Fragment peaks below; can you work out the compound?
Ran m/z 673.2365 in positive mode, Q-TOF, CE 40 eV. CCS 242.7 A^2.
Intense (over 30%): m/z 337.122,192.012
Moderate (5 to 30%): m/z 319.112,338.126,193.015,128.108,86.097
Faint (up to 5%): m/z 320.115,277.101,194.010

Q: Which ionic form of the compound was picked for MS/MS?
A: [2M+H]+
Q: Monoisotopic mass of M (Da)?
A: 336.1144
Q: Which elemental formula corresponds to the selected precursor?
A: C32H41N4O8S2+
Q: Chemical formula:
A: C16H20N2O4S
Q: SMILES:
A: CC(C)CN(CCC(=O)O)C(=O)c1ccc2c(c1)NC(=O)CS2
